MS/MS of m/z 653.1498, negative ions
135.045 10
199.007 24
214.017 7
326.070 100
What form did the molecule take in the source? [2M-H]-. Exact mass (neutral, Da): 327.0777. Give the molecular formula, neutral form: C14H17NO6S. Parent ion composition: C28H33N2O12S2-. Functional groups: carboxylic acid, sulfonamide, benzene ring. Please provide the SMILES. O=C(O)C(CC1CC1)NS(=O)(=O)c1cccc2c1OCCO2. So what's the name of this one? (2S)-3-cyclopropyl-2-(2,3-dihydro-1,4-benzodioxine-5-sulfonamido)propanoic acid. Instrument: Bruker timsTOF Pro 2. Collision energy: stepped 20/40/60 eV. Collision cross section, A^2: 236.0.
